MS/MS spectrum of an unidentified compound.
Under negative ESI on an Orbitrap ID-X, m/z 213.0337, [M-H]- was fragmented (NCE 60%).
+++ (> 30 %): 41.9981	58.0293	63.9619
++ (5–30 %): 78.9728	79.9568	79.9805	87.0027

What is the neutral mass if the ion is [M-H]-? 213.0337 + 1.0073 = 214.0410 Da.
For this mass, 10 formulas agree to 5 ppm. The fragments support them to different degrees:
C6H12F2N2S2 -0.1 ppm, 10%
C8H10N2O3S -1.1 ppm, 100%
C6H4F2N6O -2.3 ppm, 33%
C5H8F2N2O5 +4.0 ppm, 54%
m/z 63.9619 -> O2S- (from C8H10N2O3S); no match within C5H8F2N2O5.
Fragments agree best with C8H10N2O3S, which has 5 rings plus double bonds and a -1.1 ppm error.
Main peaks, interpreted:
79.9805 H2NO2S-, loss of C8H7NO
79.9568 O3S-, loss of C8H9N2
78.9728 HNO2S-, loss of C8H8NO
63.9619 O2S-, loss of C8H9N2O
58.0293 C2H4NO-, loss of C6H5NO2S
41.9981 CNO-, loss of C7H9NO2S; cyanate
Which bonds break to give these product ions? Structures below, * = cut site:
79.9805 *NS(*)(=O)=O
78.9728 *NS(*)(=O)=O
58.0293 *NC(C)=O
Class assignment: Benzenesulfonamides
Pretty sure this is sulfacetamide, C8H10N2O3S, SMILES CC(=O)NS(=O)(=O)c1ccc(N)cc1.
